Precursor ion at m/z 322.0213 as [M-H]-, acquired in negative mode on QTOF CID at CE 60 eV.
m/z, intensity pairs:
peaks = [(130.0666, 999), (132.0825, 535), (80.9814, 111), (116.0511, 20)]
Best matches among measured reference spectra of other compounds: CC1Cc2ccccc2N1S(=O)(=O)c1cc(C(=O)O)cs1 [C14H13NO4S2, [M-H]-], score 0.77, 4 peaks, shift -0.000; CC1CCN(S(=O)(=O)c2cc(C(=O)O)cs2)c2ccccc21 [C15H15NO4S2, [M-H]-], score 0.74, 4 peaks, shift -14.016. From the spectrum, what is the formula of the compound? C14H13NO4S2. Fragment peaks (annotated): 132.0825 C9H10N-; 130.0666 C9H8N-; 80.9814 C4HS-. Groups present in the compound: carboxylic acid, aniline nitrogen, sulfonamide, benzene ring, thiophene. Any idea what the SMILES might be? CC1CN(S(=O)(=O)c2cc(C(=O)O)cs2)c2ccccc21.
